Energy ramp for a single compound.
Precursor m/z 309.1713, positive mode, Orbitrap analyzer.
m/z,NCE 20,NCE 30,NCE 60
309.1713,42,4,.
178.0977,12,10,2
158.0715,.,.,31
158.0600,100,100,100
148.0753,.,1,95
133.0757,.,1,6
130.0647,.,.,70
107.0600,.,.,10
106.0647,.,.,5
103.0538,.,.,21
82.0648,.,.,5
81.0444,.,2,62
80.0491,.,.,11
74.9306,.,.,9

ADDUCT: [M+H]+
FRAGMENTS: 178.0977 C9H12N3O+, 158.0715 C9H8N3+, 158.0600 C10H8NO+, 130.0647 C9H8N+, 107.0600 C6H7N2+, 81.0444 C4H5N2+, 80.0491 C5H6N+
FORMULA: C18H20N4O
SMILES: Cn1ccc2c(C(=O)N3CCCC(c4cn[nH]c4)C3)cccc21
NAME: 1-methyl-4-[3-(1H-pyrazol-4-yl)piperidine-1-carbonyl]-1H-indole
